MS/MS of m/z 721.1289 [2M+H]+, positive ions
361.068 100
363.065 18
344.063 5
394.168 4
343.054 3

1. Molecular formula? C14H12ClF3N4O2
2. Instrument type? Bruker timsTOF Pro 2
3. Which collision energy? 20/40/60 eV combined
4. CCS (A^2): 238.1
